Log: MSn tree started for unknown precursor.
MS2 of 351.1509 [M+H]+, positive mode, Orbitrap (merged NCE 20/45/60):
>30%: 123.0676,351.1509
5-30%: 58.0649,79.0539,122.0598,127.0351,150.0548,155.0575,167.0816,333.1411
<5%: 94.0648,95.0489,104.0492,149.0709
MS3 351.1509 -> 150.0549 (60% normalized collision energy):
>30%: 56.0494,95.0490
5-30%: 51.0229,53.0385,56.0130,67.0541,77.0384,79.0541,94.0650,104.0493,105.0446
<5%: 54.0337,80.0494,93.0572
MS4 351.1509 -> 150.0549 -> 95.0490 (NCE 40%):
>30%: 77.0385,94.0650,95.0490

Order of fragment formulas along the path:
C18H21F2N2O3+ -(C10H13F2NO)-> C8H8NO2+ -(C2HNO)-> C6H7O+
1. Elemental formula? C18H20F2N2O3
2. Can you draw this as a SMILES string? CCc1cc(C(=O)NC(CC)C(O)c2c(F)cccc2F)cc(=O)[nH]1
